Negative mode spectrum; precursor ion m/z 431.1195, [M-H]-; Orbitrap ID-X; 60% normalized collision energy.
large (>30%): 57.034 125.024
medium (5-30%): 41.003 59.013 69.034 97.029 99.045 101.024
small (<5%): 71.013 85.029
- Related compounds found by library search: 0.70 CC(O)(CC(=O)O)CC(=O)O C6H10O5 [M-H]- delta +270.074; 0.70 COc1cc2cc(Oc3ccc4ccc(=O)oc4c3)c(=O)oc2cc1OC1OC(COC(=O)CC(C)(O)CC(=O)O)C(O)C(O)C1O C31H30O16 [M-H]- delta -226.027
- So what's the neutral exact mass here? 432.1268
- Provide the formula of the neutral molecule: C18H24O12
- Identify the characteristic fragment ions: 59.013 = acetate or sugar cross-ring ion
- Can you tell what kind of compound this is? Lipids and lipid-like molecules > Saccharolipids
- Compound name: Licoagroside B
- Any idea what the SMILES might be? Cc1occc(=O)c1OC1OC(COC(=O)CC(C)(O)CC(=O)O)C(O)C(O)C1O
